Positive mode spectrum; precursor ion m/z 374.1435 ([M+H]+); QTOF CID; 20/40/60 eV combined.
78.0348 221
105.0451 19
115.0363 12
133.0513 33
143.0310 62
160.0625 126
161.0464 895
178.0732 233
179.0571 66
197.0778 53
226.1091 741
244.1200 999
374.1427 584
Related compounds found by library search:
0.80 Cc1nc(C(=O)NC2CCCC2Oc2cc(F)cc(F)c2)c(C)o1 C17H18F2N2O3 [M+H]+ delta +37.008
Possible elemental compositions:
C14H25F2NO6S (-2.3 ppm), C18H17F2N5O2 (+3.2 ppm), C17H21F2NO6 (+6.8 ppm); 87 CHNOPSFCl formulas within 10 ppm
Empirical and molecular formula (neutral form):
C18H17F2N5O2
Top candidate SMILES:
Cn1nnc2c(C(=O)NC3CCCC3Oc3cc(F)cc(F)c3)ccnc21
